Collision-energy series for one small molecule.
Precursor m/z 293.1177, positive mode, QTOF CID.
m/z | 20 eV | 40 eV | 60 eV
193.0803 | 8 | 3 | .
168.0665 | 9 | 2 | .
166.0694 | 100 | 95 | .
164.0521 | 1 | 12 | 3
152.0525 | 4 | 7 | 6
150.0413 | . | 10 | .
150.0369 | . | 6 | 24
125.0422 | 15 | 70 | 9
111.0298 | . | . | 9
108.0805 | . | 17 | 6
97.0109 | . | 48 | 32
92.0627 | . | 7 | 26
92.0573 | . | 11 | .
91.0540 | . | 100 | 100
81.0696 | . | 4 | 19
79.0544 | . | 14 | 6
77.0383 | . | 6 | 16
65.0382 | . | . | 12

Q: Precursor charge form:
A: [M+H]+
Q: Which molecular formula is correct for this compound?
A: C12H16N6OS
Q: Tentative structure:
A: Cc1nc2c(s1)CCCC2CNC(=O)Cn1cnnn1
